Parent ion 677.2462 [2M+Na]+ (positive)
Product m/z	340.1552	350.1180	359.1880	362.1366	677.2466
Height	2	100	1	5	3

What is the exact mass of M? 327.1282. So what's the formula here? C16H19F2NO4. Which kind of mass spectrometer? Bruker timsTOF Pro 2. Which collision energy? 20 eV. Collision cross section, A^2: 245.4.
